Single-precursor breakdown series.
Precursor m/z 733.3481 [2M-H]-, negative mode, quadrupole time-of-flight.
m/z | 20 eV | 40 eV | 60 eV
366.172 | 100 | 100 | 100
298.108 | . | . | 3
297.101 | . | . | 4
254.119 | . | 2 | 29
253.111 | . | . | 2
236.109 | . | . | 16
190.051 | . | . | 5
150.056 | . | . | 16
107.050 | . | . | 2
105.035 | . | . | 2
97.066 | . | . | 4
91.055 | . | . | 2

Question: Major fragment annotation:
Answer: 366.172 C22H24NO4-; 254.119 C16H16NO2-; 236.109 C16H14NO-; 150.056 C8H8NO2-
Question: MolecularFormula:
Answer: C22H25NO4
Question: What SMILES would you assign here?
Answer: O=C(O)c1cccc(CCNC(=O)C(OC2CCCC2)c2ccccc2)c1
Question: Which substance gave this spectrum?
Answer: 3-{2-[2-(cyclopentyloxy)-2-phenylacetamido]ethyl}benzoic acid
